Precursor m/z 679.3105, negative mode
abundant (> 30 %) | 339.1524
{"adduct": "[2M-H]-", "formula": "C20H21FN2O2", "instrument": "Bruker timsTOF Pro 2", "collision_energy": "60 eV", "ccs": "258.3"}
